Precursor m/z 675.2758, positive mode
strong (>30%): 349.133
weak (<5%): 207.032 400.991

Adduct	[2M+Na]+
Formula	C19H19FN2O2
Fragments	349.133 C19H19FN2NaO2+
Instrument	Bruker timsTOF Pro 2
Collision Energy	60 eV
Ccs	244.4
